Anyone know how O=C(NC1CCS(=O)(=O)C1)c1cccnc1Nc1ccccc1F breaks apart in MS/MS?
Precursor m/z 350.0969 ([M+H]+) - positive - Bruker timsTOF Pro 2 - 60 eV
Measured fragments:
215.0620 100
167.0608 68
140.0498 42
78.0339 18
195.0557 18
186.0589 16
187.0663 15
166.0527 9
214.0537 7
95.0293 6
214.0776 5
133.0450 5
Collision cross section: 183.8
